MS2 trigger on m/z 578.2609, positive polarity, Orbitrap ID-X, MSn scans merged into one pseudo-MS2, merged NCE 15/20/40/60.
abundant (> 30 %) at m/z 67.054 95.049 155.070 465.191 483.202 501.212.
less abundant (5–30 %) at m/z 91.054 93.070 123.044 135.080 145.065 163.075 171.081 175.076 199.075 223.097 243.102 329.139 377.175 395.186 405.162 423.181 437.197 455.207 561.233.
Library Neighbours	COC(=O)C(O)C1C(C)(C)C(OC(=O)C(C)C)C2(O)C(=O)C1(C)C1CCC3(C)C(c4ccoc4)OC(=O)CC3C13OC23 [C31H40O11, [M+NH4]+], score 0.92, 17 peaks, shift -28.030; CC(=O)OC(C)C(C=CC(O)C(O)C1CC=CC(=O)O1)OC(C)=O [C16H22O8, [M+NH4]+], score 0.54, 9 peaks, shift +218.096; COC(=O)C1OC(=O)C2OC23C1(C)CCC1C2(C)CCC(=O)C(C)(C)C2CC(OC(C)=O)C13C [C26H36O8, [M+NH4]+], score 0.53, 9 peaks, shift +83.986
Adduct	[M+NH4]+
Formula	C29H36O11
Groups	ester, lactone, ketone, alcohol, methoxy, furan, epoxide
Smiles	COC(=O)C(O)C1C(C)(C)C(OC(C)=O)C2(O)C(=O)C1(C)C1CCC3(C)C(c4ccoc4)OC(=O)CC3C13OC23
